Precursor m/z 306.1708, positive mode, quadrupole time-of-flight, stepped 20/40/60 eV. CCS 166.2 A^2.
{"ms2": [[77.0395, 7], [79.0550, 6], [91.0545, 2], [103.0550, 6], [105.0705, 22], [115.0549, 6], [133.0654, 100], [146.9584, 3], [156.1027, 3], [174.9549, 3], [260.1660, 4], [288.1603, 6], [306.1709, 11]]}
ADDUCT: [M+H]+
NEUTRAL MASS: 305.1627
FRAGMENTS: 288.1603 C17H22NO3+, 260.1660 C16H22NO2+, 133.0654 C9H9O+, 115.0549 C9H7+, 105.0705 C8H9+, 103.0550 C8H7+, 79.0550 C6H7+, 77.0395 C6H5+
NEUTRAL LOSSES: H2O (water) to 288.1603, CH2O2 (formic acid (or H2O + CO)) to 260.1660
DIAGNOSTIC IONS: 91.0545 = benzyl/tropylium; 77.0395 = phenyl
FORMULA: C17H23NO4
GROUPS: carboxylic acid; amide; methoxy; benzene ring; piperidine
SMILES: CCc1ccccc1C(=O)N1CCCC(COC)(C(=O)O)C1
NAME: 1-(2-ethylbenzoyl)-3-(methoxymethyl)piperidine-3-carboxylic acid
